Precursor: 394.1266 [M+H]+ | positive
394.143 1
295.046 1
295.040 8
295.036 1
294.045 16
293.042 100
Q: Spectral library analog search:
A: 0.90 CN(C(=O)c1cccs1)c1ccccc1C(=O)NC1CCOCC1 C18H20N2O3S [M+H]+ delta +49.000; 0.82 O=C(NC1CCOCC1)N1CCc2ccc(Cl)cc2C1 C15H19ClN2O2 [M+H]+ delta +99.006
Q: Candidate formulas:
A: C11H21F2N3O10 (-0.4 ppm), C18H23N3O3S2 (+3.2 ppm), C21H19F4NS (+4.8 ppm); 139 CHNOPSFCl formulas within 10 ppm
Q: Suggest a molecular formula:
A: C18H23N3O3S2
Q: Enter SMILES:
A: C=CCn1c(SCC(=O)N2CCOC(C)C2)nc2sc(C)c(C)c2c1=O
Q: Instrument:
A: Bruker timsTOF Pro 2
Q: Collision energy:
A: 20 eV
Q: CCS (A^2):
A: 194.3
